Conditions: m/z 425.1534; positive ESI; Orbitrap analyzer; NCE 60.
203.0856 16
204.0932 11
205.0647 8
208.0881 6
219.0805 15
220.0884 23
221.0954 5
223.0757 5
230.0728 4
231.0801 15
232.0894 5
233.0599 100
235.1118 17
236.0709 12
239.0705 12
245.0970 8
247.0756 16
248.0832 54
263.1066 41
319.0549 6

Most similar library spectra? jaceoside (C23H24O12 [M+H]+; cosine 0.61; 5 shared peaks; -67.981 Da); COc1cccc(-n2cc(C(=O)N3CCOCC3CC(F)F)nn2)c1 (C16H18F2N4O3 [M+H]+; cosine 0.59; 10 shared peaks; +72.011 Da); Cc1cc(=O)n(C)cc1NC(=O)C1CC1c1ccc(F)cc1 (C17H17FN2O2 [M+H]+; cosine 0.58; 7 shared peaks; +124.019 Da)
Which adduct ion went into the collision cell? [M+H]+
Monoisotopic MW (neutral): 424.1457
Write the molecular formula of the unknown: C23H24N2O4S
Product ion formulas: 263.1066 C18H15O2+; 248.0832 C17H12O2+; 247.0756 C17H11O2+; 235.1118 C17H15O+; 220.0884 C16H12O+
Compound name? ETHYL 5-(2-METHOXYNAPHTHALEN-1-YL)-3-OXO-7-PROPYL-2H,3H,5H-[1,3]THIAZOLO[3,2-A]PYRIMIDINE-6-CARBOXYLATE
Suggested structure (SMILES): c1ccc2c(C3C(C(=O)OCC)=C(CCC)N=C4SCC(=O)N43)c(OC)ccc2c1
